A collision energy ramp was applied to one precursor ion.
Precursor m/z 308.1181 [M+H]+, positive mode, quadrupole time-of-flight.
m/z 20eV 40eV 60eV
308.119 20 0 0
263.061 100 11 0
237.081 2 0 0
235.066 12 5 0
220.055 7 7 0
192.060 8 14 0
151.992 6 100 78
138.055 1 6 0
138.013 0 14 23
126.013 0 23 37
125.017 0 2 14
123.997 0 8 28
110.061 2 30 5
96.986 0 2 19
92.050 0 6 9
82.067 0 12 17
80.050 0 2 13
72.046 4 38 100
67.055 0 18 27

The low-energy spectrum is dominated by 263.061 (C11H11N4O2S+), the high-energy spectrum by 72.046 (C3H6NO+).
1. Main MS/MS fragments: 263.061 C11H11N4O2S+; 235.066 C10H11N4OS+; 192.060 C9H10N3S+; 151.992 C5H2N3OS+; 138.013 C5H4N3S+; 126.013 C4H4N3S+; 123.997 C4H2N3S+; 110.061 C6H8NO+
2. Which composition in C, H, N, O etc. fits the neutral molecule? C13H17N5O2S
3. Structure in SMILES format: CN(C)C(=O)N1CCC(c2nc(-c3cscn3)no2)CC1
4. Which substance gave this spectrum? N,N-dimethyl-4-[3-(1,3-thiazol-4-yl)-1,2,4-oxadiazol-5-yl]piperidine-1-carboxamide
